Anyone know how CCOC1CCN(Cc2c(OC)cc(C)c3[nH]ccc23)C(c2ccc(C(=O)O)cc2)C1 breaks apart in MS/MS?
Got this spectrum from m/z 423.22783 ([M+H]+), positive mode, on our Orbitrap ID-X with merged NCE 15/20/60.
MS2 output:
144.08071: 56% = C10H10N+
146.09633: 6% = C10H12N+
162.09132: 4% = C10H12NO+
172.08713: 4%
174.09153: 100% = C11H12NO+
